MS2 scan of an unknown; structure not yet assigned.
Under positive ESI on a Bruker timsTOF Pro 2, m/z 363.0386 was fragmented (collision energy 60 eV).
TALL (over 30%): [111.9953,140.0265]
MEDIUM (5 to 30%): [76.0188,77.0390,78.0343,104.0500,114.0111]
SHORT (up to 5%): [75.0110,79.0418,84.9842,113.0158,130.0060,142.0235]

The [M+H]+ assignment implies a neutral mass of 363.0386 - 1.0073 = 362.0313 Da.
Of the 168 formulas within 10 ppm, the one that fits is C14H13ClF2N2O3S (+2.7 ppm, RDBE 8).
Going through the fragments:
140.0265 C7H7ClN+, loss of C7H7F2NO3S
111.9953 C5H3ClN+, loss of C9H11F2NO3S
104.0500 C7H6N+, loss of C7H8ClF2NO3S
78.0343 C5H4N+, loss of C9H10ClF2NO3S
77.0390 C6H5+, loss of C8H9ClF2N2O3S; phenyl
Likely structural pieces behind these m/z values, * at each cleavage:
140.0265 *C(C)c1ccc(Cl)cn1
111.9953 *c1ccc(Cl)cn1
104.0500 *c1ccc(C(*)C)nc1
78.0343 *c1ccc(*)nc1
Correct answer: CC(NS(=O)(=O)c1ccccc1OC(F)F)c1ccc(Cl)cn1 with formula C14H13ClF2N2O3S
